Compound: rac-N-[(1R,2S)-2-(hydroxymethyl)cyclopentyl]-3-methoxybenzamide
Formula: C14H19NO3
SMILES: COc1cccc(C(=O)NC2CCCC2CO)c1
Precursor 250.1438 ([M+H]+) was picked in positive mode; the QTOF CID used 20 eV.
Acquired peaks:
81.0704   8 "C6H9+"
98.0969   11 "C6H12N+"
107.0498   5 "C7H7O+"
109.0654   2 "C7H9O+"
135.0449   100 "C8H7O2+"
152.0715   12 "C8H10NO2+"
232.1339   13 "C14H18NO2+"
250.1443   24 "C14H20NO3+"
CCS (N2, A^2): 158.9
